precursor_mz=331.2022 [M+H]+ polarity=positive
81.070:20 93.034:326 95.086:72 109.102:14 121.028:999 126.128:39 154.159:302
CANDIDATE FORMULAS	C16H27FN2O4 (-1.7 ppm), C19H26N2O3 (+1.8 ppm), C19H29ClF2 (+7.1 ppm); 26 CHNOPSFCl formulas within 10 ppm
FORMULA	C19H26N2O3
FRAGMENTS	154.159 C10H20N+; 126.128 C8H16N+; 121.028 C7H5O2+; 95.086 C7H11+; 93.034 C6H5O+
GROUPS	amide, phenol, benzene ring
SMILES	O=C(NCC(=O)N1CCCC(C2CCC2)CC1)c1ccc(O)cc1
INSTRUMENT	Bruker timsTOF Pro 2
COLLISION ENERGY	60 eV
CCS	186.2
